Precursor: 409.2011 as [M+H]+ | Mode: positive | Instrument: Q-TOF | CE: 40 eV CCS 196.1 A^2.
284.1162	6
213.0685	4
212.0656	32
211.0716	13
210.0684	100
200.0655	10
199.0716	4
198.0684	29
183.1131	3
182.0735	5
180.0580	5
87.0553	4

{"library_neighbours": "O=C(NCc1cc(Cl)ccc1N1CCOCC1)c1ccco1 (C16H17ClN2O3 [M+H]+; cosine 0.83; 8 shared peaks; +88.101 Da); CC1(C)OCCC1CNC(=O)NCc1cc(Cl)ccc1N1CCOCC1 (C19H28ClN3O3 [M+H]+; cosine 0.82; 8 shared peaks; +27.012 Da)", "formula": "C20H29ClN4O3", "fragments": "284.1162 C13H19ClN3O2+; 210.0684 C11H13ClNO+; 198.0684 C10H13ClNO+; 182.0735 C10H13ClN+; 180.0580 C10H11ClN+", "smiles": "O=C(NCC(=O)NCc1cc(Cl)ccc1N1CCOCC1)NCC1CCCC1"}
